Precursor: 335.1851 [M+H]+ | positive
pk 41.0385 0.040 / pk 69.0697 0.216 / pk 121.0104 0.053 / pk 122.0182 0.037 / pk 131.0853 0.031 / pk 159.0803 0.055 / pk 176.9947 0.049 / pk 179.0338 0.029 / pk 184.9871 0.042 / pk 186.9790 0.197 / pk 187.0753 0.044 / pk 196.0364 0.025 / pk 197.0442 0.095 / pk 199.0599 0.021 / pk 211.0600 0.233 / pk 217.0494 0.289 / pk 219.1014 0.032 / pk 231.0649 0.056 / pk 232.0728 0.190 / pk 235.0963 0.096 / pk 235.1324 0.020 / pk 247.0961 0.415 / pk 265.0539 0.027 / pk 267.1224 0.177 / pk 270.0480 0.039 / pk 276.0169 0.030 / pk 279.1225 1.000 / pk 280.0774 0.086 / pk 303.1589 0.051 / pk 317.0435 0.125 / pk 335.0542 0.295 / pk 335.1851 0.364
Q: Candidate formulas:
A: C13H19FN10 (0.0 ppm), C19H26O5 (-0.6 ppm), C12H26N6O3S (-2.7 ppm); 17 CHNOPSFCl formulas within 5 ppm
Q: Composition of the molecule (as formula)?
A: C19H26O5
Q: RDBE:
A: 7
Q: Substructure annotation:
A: ester, methoxy, benzene ring
Q: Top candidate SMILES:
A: COC(=O)c1c2c(c(OC)c3c1CCC(C)(C)O3)OC(C)(C)CC2
Q: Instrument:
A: Orbitrap ID-X
Q: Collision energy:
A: stepped or merged NCE 20/30/60
